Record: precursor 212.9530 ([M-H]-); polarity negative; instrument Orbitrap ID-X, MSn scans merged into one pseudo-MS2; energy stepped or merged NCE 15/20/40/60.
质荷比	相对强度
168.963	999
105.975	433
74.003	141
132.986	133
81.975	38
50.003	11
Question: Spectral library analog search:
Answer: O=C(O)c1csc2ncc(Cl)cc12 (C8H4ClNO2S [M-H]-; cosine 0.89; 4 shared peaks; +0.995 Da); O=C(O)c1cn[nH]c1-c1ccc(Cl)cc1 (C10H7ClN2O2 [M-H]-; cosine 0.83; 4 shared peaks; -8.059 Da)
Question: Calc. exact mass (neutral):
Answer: 213.9604
Question: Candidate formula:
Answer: C7H3ClN2O2S
Question: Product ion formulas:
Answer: 168.963 C6H2ClN2S-, 132.986 C6HN2S-
Question: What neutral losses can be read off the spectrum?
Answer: CO2 (carbon dioxide) to 168.963
Question: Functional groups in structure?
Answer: carboxylic acid, thiophene, pyrimidine, aryl chloride
Question: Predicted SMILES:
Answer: O=C(O)c1cc2c(Cl)ncnc2s1
Question: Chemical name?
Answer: 4-CHLOROTHIENO[2,3-D]PYRIMIDINE-6-CARBOXYLIC ACID
